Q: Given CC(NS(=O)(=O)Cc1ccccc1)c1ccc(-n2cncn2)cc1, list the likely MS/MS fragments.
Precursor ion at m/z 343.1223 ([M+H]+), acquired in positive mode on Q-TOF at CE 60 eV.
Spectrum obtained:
```
  118.053 84
  119.061 82
  119.073 54 C8H9N+
  132.061 42
  133.076 50
  134.081 49
  143.061 47 C9H7N2+
  145.069 71
  146.071 59 C8H8N3+
  158.072 31 C9H8N3+
  160.087 1000 C9H10N3+
  173.083 250 C9H9N4+
```
CCS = 190.3
